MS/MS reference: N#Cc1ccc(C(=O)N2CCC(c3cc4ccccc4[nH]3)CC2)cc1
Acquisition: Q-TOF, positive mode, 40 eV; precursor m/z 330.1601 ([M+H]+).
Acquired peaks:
s, >30%: 130.0292 [C8H4NO+] | m, 5-30%: 102.0346 [C7H4N+] 189.0325 | w, <5%: 97.1016 159.0562 [C9H7N2O+] 213.1011
